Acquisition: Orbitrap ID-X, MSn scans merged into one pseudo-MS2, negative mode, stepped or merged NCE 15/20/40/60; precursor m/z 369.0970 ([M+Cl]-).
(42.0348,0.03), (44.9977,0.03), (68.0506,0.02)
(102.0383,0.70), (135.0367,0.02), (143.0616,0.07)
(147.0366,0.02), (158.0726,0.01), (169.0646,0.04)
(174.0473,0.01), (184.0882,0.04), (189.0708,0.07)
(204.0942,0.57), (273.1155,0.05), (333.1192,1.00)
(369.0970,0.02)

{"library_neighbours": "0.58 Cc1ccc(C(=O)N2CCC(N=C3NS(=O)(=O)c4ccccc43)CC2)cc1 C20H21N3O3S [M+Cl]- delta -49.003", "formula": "C16H19FN4OS", "fragments": "333.1192 C16H18FN4OS-; 273.1155 C14H14FN4O-; 204.0942 C11H11FN3-; 184.0882 C11H10N3-; 169.0646 C10H7N3-; 102.0383 C4H8NS-", "rdbe": "9", "smiles": "Cc1cc(C)n(-c2ccc(NC(=O)N3CCSCC3)cc2F)n1"}
